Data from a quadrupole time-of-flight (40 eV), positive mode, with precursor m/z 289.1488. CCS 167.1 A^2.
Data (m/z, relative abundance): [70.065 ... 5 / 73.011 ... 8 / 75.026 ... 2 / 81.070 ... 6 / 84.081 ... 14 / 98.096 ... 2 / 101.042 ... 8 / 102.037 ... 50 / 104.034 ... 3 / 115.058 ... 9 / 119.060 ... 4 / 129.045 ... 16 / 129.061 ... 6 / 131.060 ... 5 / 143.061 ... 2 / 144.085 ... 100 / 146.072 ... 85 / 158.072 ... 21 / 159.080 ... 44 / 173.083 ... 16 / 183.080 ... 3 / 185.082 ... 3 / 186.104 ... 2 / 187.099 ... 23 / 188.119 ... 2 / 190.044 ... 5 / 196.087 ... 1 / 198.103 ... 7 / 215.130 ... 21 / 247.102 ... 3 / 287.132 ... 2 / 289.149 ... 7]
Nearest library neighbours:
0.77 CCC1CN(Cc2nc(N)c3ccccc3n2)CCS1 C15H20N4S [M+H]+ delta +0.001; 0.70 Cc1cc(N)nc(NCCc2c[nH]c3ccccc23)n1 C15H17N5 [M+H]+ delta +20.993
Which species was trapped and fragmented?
[M+H]+
Which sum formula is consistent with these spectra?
C15H20N4S
State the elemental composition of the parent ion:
C15H21N4S+
Which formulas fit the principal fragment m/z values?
215.130 C12H15N4+; 187.099 C10H11N4+; 173.083 C9H9N4+; 159.080 C9H9N3+; 158.072 C9H8N3+; 146.072 C8H8N3+; 144.085 C7H14NS+; 102.037 C4H8NS+
Q: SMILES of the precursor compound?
CC1CN(Cc2nc(N)c3ccccc3n2)CC(C)S1
